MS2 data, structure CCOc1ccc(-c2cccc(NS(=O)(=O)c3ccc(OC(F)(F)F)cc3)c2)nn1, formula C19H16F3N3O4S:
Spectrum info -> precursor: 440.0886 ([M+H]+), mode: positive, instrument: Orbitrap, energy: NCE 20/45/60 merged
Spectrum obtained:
440.0882	62	C19H17F3N3O4S+
412.0574	10	C17H13F3N3O4S+
215.1055	66
188.0943	4
187.0739	100
186.0660	7	C10H8N3O+
160.0628	42
130.0649	7
